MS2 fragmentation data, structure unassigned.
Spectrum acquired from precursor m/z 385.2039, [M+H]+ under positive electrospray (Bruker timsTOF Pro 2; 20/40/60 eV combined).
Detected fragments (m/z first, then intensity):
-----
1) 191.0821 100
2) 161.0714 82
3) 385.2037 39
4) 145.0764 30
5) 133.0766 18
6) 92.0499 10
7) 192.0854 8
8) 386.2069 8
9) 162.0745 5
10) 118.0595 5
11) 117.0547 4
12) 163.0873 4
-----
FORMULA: C21H25FN4O2
SMILES: CC1CN(c2ccccc2F)CCN1C(=O)c1cccnc1N1CCOCC1
